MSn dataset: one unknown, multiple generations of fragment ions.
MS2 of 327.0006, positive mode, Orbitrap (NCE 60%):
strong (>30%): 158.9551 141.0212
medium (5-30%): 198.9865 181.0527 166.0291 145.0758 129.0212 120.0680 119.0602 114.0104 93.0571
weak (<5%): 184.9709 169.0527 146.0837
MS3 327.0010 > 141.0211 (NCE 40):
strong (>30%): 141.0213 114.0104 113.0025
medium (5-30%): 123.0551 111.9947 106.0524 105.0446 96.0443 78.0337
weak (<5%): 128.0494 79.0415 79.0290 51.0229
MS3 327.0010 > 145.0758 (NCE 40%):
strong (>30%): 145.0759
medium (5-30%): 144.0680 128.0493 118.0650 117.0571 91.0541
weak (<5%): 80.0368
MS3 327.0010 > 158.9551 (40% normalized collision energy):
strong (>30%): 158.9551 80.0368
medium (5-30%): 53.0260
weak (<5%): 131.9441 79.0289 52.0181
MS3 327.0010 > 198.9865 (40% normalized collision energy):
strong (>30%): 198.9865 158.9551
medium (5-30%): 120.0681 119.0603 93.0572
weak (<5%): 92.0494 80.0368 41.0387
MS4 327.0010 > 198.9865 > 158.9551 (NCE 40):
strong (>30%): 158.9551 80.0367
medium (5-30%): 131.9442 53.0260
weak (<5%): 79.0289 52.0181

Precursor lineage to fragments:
C12H13BrClN4+ -(C6H7BrN2)-> C6H6ClN2+
C12H13BrClN4+ -(C3H4BrClN2)-> C9H9N2+
C12H13BrClN4+ -(C8H9ClN2)-> C4H4BrN2+
C12H13BrClN4+ -(C5H5ClN2)-> C7H8BrN2+ -(C3H4)-> C4H4BrN2+
Question: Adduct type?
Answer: [M+H]+
Question: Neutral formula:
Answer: C12H12BrClN4
Question: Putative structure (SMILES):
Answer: Clc1cnccc1N1CC(Cn2cc(Br)cn2)C1
